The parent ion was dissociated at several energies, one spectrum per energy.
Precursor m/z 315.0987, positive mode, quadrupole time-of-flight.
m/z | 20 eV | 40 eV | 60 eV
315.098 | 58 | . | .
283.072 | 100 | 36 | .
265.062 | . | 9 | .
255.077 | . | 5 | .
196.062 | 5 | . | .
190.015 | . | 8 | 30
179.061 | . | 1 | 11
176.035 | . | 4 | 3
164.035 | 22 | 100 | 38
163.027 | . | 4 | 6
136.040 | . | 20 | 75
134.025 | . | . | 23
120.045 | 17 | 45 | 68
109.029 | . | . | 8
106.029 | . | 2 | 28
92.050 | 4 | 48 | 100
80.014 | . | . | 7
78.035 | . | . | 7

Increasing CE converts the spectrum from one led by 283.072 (C15H11N2O4+) to one led by 92.050 (C6H6N+).
{"adduct": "[M+H]+", "fragments": "283.072 C15H11N2O4+; 190.015 C9H4NO4+; 179.061 C12H7N2+; 164.035 C8H6NO3+; 136.040 C7H6NO2+; 134.025 C7H4NO2+; 120.045 C7H6NO+; 106.029 C6H4NO+", "formula": "C16H14N2O5", "smiles": "COC(=O)c1cc2c(cc1NC(=O)Cc1cccnc1)OCO2"}
